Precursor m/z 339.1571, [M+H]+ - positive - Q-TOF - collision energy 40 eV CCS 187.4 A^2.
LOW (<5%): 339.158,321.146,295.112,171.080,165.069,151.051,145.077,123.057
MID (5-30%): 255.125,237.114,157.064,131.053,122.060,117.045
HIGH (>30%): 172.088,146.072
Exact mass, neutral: 338.1491
What's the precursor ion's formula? C17H19N6O2+
Note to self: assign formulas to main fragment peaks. 172.088 C10H10N3+; 146.072 C8H8N3+; 117.045 C7H5N2+
m/z 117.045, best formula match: C7H5N2+
The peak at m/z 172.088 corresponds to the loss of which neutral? C7H9N3O2
What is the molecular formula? C17H18N6O2
Double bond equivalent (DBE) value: 12
Which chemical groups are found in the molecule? lactam; aniline nitrogen; nitrile; pyridine
Which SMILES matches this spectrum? c1(C)nc(N2CC(N3CC(c4nc(C)no4)CC3=O)C2)ccc1C#N
